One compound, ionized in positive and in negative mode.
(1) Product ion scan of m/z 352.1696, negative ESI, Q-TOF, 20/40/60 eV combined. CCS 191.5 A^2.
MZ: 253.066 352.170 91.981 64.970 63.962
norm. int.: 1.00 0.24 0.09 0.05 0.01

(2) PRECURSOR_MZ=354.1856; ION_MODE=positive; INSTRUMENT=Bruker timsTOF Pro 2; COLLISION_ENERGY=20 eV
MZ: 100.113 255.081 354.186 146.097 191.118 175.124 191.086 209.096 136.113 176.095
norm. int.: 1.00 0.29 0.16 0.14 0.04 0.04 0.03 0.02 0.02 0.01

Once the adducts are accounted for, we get 353.1769 from 352.1696 as [M-H]-; 353.1783 from 354.1856 as [M+H]+.
{"formula": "C17H27N3O3S", "fragments": "from the [M-H]- precursor, 253.066 C11H13N2O3S-, 91.981 CH2NO2S-, 64.970 HO2S-", "smiles": "Cc1cc(C)c(NC(=O)CNS(=O)(=O)N2CCC(C)CC2)c(C)c1", "name": "2-{[(4-methylpiperidin-1-yl)sulfonyl]amino}-N-(2,4,6-trimethylphenyl)acetamide"}
